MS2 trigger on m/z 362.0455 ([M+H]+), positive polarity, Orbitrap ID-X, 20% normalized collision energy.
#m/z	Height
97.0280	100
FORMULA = C14H16ClNO6S
SMILES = COCCOc1ccc(Cl)cc1S(=O)(=O)NC(=O)C1=COCC1
